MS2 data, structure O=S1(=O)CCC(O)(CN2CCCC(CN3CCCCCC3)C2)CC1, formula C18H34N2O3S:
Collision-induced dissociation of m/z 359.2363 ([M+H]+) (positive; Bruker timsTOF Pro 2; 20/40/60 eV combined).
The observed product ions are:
359.2378:100 260.1322:27 206.0851:24 188.0749:5 176.0746:8 112.1126:26
CCS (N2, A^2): 181.7
